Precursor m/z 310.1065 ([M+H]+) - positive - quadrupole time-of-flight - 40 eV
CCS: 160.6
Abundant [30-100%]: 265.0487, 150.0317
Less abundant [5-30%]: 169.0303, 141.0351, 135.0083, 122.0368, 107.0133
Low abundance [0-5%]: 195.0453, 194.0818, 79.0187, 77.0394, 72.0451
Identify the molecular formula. C13H15F4NO3
Compound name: 5-methoxy-N,N-dimethyl-2-(2,2,3,3-tetrafluoropropoxy)benzamide
Annotated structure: c1cc(OCC(F)(F)C(F)F)c(C(=O)N(C)C)cc1OC
